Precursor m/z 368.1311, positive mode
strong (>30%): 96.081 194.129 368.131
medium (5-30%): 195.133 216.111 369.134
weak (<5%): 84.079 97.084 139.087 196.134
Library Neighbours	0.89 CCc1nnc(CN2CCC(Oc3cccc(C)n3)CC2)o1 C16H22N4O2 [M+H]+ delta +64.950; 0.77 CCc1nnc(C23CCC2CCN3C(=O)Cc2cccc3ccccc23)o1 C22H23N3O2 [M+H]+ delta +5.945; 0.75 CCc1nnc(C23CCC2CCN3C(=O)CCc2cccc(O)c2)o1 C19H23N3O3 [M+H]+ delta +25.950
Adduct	[M+Na]+
Neutral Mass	345.1413
Formula	C14H18F3N5O2
Precursor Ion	C14H18F3N5NaO2+
Smiles	CCc1nnc(CN2CCCCC2c2nnc(CC(F)(F)F)o2)o1
Instrument	Bruker timsTOF Pro 2
Collision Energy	20/40/60 eV combined
Ccs	184.6
